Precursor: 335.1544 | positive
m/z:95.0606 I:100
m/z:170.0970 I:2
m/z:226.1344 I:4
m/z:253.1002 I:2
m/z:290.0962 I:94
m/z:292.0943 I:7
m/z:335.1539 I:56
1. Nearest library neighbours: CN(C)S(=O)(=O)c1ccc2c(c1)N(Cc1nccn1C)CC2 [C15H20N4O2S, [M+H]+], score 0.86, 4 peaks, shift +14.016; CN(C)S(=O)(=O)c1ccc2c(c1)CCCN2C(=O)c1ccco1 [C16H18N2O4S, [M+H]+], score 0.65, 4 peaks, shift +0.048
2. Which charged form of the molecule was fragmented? [M+H]+
3. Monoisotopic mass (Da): 334.1463
4. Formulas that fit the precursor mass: C11H17F3N8O (-1.9 ppm), C16H22N4O2S (+2.3 ppm), C15H24ClF5 (-4.6 ppm), C11H22F4N4OS (+6.2 ppm), C19H24FO2P (-8.0 ppm); 55 CHNOPSFCl formulas within 10 ppm
5. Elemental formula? C16H22N4O2S
6. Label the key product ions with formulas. 290.0962 C14H16N3O2S+; 226.1344 C14H16N3+; 95.0606 C5H7N2+
7. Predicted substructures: aniline nitrogen; sulfonamide; benzene ring; imidazole
8. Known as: N,N-dimethyl-1-[(1-methyl-1H-imidazol-2-yl)methyl]-1,2,3,4-tetrahydroquinoline-7-sulfonamide
9. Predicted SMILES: CN(C)S(=O)(=O)c1ccc2c(c1)N(Cc1nccn1C)CCC2
10. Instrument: Bruker timsTOF Pro 2
11. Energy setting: 20 eV
12. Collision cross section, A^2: 175.7
